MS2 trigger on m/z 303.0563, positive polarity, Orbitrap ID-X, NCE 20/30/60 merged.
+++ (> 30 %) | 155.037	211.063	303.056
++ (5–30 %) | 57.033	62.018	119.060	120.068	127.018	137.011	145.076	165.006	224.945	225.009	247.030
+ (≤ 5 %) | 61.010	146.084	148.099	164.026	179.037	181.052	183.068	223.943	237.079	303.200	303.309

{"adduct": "[M+H]+", "formula": "C12H15ClN2O3S", "groups": "amide; aniline nitrogen; sulfonamide; benzene ring; aryl chloride", "smiles": "O=S1(=O)CCCN1c1cc(NC(=O)CC)ccc1Cl"}
